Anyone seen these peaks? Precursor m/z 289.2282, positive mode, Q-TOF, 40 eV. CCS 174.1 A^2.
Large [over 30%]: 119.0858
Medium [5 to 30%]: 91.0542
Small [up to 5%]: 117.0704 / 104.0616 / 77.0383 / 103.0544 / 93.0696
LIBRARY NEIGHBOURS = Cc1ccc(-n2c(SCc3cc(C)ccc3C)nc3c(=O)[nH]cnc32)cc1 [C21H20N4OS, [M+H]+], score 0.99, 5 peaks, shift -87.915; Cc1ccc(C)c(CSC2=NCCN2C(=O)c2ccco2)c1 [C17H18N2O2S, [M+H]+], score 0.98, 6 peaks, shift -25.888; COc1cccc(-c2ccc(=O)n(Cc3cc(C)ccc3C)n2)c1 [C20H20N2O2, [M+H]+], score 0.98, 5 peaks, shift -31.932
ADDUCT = [M+H]+
FORMULA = C18H28N2O
SMILES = Cc1ccc(CNC(CC(N)=O)C2CCCCC2)c(C)c1
